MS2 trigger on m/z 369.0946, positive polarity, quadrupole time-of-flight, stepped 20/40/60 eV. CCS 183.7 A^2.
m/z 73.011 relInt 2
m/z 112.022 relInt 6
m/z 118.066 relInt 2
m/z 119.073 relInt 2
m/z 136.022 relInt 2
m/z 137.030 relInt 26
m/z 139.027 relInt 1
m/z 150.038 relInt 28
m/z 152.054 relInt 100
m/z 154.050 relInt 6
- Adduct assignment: [M+H]+
- Which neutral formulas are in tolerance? C22H10F2N4 (-0.1 ppm), C16H20N2O4S2 (+2.4 ppm), C14H17FN6OS2 (-4.4 ppm), C15H23F2O2PS2 (+7.6 ppm); 150 CHNOPSFCl formulas within 10 ppm
- Elemental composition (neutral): C16H20N2O4S2
- Name: N-[cyclopropyl(5-methyl-1,3-thiazol-2-yl)methyl]-3,5-dimethoxybenzene-1-sulfonamide
- Best-matching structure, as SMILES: COc1cc(OC)cc(S(=O)(=O)NC(c2ncc(C)s2)C2CC2)c1
